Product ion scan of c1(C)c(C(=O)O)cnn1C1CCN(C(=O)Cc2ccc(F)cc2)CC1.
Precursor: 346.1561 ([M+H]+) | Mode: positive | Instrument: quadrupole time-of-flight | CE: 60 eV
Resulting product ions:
mid-size peaks, 5 to 30%: 83.030; 84.082 [C5H10N+]
big peaks, over 30%: 109.046 [C7H6F+]
Collision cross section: 182.1
